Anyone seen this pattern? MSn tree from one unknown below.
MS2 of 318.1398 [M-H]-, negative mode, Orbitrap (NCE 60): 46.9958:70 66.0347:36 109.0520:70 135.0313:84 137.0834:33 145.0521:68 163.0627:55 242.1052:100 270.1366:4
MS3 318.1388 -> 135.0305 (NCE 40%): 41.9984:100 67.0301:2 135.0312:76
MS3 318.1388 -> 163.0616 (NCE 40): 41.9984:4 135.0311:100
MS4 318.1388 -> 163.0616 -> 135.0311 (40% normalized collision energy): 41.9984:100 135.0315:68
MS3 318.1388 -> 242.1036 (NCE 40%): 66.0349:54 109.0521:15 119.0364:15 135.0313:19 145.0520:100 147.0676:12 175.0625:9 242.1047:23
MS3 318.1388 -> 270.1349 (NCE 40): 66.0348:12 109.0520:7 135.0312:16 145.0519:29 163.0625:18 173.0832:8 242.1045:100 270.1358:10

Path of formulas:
C15H20N5OS- -(C10H17NS)-> C5H3N4O-
C15H20N5OS- -(C8H13NS)-> C7H7N4O- -(C2H4)-> C5H3N4O-
C15H20N5OS- -(C3H8S)-> C12H12N5O-
C15H20N5OS- -(CH4S)-> C14H16N5O-
Elemental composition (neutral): C15H21N5OS
Compound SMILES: CSCCC(C(=O)Nc1n[nH]c(C2CCC2)n1)n1cccc1
